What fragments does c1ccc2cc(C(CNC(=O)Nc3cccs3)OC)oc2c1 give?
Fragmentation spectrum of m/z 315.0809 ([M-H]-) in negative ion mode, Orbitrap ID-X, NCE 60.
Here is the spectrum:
strong (>30%): 41.998 [CNO-] 131.049
medium (5-30%): 98.006 [C4H4NS-] 158.060
